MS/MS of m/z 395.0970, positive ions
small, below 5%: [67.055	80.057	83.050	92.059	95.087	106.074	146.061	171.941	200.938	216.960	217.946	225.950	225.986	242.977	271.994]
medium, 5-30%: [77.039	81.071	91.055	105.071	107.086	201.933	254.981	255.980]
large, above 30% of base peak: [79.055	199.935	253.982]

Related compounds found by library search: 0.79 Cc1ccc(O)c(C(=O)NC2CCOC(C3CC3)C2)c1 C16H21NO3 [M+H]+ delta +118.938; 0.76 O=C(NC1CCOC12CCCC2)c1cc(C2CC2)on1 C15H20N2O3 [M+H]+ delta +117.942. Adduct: [M+H]+. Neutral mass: 394.0892. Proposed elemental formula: C18H23BrN2O3. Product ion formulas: 253.982 C10H9BrNO2+, 199.935 C6H3BrNO2+, 107.086 C8H11+, 105.071 C8H9+, 91.055 C7H7+, 81.071 C6H9+, 79.055 C6H7+, 77.039 C6H5+. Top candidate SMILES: O=C(NC1CCOC(C2CC2)C1)c1cc(Br)cnc1OCC1CC1. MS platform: Bruker timsTOF Pro 2. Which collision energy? 40 eV. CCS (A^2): 188.3.
